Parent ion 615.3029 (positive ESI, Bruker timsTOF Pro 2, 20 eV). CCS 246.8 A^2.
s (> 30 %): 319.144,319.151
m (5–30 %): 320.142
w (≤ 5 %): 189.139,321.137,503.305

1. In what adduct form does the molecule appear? [2M+Na]+
2. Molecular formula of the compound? C15H24N2O2S
3. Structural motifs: amide; thiazole
4. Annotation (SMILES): CC(C)(C)c1csc(CCNC(=O)C2CCOCC2)n1
